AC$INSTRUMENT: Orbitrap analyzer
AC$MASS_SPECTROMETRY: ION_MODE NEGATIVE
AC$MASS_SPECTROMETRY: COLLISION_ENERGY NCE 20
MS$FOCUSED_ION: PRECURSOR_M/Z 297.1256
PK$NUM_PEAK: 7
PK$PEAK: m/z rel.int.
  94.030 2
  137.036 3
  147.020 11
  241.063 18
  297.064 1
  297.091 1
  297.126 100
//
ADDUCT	[M-H]-
FORMULA	C17H18N2O3
PRECURSOR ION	C17H17N2O3-
FRAGMENTS	241.063 C13H9N2O3-, 147.020 C7H3N2O2-
SMILES	CC1(C)CC(NC(=O)c2cc[nH]c(=O)c2)c2ccccc2O1
